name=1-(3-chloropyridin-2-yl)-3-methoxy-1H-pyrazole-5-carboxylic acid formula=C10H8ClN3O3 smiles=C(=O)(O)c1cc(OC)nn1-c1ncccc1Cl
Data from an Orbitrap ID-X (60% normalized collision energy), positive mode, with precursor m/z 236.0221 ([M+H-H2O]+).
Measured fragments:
big peaks (30-100%) | 130.0050, 137.9975
mid-size peaks (5-30%) | 76.0178 [C5H2N+], 103.0287, 111.9944 [C5H3ClN+], 113.0021, 193.0044
